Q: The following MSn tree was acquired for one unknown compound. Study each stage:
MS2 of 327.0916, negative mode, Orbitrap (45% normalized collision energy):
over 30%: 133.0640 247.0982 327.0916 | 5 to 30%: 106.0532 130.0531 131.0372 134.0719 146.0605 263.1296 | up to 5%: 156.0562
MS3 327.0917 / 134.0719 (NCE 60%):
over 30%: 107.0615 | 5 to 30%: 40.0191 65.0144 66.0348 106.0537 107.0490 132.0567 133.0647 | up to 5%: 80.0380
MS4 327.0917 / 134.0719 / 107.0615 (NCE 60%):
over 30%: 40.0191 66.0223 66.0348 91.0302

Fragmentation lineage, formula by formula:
C16H15N4O2S-, minus C9H7NO2S gives C7H8N3-, minus CHN gives C6H7N2-
adduct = [M-H]-
formula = C16H16N4O2S
name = N-(2-cyclopropylpyrimidin-5-yl)-1-methyl-1H-indole-7-sulfonamide
smiles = Cn1ccc2cccc(S(=O)(=O)Nc3cnc(C4CC4)nc3)c21
